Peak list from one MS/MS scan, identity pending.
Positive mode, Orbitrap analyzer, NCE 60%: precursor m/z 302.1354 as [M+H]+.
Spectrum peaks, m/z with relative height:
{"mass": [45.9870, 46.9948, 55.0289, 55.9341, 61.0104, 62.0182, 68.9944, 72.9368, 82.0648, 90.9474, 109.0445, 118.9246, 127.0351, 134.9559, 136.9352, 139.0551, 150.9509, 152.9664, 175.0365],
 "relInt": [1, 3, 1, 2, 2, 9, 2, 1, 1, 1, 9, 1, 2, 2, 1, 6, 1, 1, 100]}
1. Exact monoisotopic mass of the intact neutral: 301.1290
2. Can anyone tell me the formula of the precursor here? C15H19F3NO2+
3. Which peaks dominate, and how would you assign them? 175.0365 C8H6F3O+, 139.0551 C8H8FO+
4. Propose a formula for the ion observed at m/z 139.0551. C8H8FO+
5. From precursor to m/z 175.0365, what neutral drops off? C7H13NO
6. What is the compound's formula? C15H18F3NO2
7. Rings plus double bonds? 6
8. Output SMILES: OC1CC2CCC(C1)N2Cc1ccc(OC(F)(F)F)cc1
